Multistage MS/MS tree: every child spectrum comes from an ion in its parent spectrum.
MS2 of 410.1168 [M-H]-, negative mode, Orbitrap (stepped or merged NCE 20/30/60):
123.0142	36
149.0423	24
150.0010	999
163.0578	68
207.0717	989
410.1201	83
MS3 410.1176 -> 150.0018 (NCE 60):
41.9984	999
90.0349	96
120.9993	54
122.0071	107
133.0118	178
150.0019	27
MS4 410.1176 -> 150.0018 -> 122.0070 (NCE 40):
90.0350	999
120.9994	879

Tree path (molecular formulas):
C21H20N3O4S- -(C14H16N2O3)-> C7H4NOS- -(CO)-> C6H4NS-
FORMULA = C21H21N3O4S
SMILES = c1cc(NC(=O)CCCC)ccc1SCc1nnc(-c2ccc3c(c2)OCO3)o1
NAME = N-[4-({[5-(2H-1,3-BENZODIOXOL-5-YL)-1,3,4-OXADIAZOL-2-YL]METHYL}SULFANYL)PHENYL]PENTANAMIDE
